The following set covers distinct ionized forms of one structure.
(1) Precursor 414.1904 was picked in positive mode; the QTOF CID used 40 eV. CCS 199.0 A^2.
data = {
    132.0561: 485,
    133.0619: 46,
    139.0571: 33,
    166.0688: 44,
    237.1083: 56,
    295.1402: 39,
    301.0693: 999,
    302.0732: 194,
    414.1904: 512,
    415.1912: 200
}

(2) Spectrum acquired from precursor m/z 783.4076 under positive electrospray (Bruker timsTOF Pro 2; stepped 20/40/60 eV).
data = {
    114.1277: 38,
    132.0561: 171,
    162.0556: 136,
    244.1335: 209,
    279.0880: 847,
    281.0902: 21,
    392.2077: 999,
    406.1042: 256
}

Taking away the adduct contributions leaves 391.2012 from 414.1904 as [M+Na]+, 391.2002 from 783.4076 as [2M+H]+.
formula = C22H25N5O2
fragments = from the [M+Na]+ precursor, 301.0693 C15H10N4NaO2+; 295.1402 C16H20N2NaO2+; 132.0561 C7H6N3+
smiles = c1(CNC(=O)c2ccccc2C(=O)N(C)C2CCCCC2)nnc2ccccn12
name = N1-cyclohexyl-N1-methyl-N2-({[1,2,4]triazolo[4,3-a]pyridin-3-yl}methyl)benzene-1,2-dicarboxamide
